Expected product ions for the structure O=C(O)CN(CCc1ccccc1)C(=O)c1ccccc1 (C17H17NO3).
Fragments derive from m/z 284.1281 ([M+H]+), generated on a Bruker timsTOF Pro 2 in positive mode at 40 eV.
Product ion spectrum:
# strong (> 30 %)
77.040 105.034
# medium (5–30 %)
105.071
